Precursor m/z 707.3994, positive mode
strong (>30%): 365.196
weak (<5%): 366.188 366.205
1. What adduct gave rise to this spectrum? [2M+Na]+
2. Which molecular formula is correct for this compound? C19H26N4O2
3. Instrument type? Bruker timsTOF Pro 2
4. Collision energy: 20/40/60 eV combined
5. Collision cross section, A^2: 264.4
